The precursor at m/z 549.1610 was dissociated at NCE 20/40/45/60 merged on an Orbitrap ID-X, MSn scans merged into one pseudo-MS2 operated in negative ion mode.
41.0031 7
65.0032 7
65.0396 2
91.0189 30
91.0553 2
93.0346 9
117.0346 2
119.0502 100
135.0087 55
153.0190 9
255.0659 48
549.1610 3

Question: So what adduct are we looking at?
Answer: [M-H]-
Question: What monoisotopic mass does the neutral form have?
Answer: 550.1686
Question: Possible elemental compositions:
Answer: C26H30O13 (-0.7 ppm), C33H28Cl2N4 (-1.5 ppm), C17H35ClF3N2O10P (+2.3 ppm), C16H30ClF6N6O4P (+4.3 ppm); 319 CHNOPSFCl formulas within 5 ppm
Question: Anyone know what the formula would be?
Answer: C26H30O13
Question: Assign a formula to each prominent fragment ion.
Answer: 255.0659 C15H11O4-; 135.0087 C7H3O3-; 119.0502 C8H7O-
Question: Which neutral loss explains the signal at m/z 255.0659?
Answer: C11H18O9
Question: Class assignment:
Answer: Flavonoids
Question: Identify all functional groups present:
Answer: ketone; phenol; alcohol; glycoside; benzene ring
Question: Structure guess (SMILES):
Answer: O=C(C=Cc1ccc(OC2OC(CO)C(O)C(O)C2OC2OCC(O)(CO)C2O)cc1)c1ccc(O)cc1O
Question: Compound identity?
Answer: Isoliquiritin apioside
Question: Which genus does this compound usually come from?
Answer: Glycyrrhiza
